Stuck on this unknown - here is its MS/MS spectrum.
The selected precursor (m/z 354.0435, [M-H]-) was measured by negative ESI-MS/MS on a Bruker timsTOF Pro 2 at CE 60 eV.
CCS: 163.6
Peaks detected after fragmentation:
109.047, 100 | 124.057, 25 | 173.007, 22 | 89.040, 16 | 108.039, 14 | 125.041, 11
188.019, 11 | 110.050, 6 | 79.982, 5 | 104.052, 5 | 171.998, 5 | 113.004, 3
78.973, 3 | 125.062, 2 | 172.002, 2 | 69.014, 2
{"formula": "C13H13F4NO4S", "name": "(3S,4S)-1-(3-fluoro-5-methylbenzenesulfonyl)-4-(trifluoromethyl)pyrrolidine-3-carboxylic acid", "smiles": "Cc1cc(F)cc(S(=O)(=O)N2CC(C(=O)O)C(C(F)(F)F)C2)c1"}
